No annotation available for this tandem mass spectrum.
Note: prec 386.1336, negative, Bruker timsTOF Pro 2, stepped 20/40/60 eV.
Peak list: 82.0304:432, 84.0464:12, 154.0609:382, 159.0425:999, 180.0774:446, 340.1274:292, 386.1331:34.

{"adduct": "[M+HCOO]-", "neutral_mass": "341.1351", "precursor_ion": "C17H19F3N3O4-", "fragments": "340.1274 C16H17F3N3O2-; 180.0774 C8H10N3O2-; 159.0425 C8H6F3-", "neutral_losses": "CH2O2 (formic acid from the adduct) to 340.1274", "formula": "C16H18F3N3O2", "rdbe": "8", "groups": "urea; benzene ring; trifluoromethyl", "smiles": "Cc1cc(CNC(=O)NC(C)Cc2ccc(C(F)(F)F)cc2)no1"}
